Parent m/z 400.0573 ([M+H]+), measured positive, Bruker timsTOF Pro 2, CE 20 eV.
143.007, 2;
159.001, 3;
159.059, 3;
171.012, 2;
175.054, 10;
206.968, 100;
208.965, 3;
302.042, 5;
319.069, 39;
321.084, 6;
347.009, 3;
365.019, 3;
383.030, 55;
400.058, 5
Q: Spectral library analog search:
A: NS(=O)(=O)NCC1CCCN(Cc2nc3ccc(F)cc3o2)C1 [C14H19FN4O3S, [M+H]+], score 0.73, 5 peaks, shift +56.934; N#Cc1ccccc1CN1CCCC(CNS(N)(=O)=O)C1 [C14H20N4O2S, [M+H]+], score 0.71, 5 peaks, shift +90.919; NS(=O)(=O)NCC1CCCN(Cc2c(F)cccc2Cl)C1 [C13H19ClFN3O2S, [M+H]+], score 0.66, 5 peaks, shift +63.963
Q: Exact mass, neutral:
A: 399.0490
Q: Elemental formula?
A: C13H19ClFN3O4S2
Q: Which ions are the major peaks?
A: 383.030 C13H17ClFN2O4S2+, 321.084 C13H19ClFN2O2S+, 319.069 C13H17ClFN2O2S+
Q: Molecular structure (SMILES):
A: c1c(F)c(C)cc(S(=O)(=O)N2CCCC(CNS(N)(=O)=O)C2)c1Cl
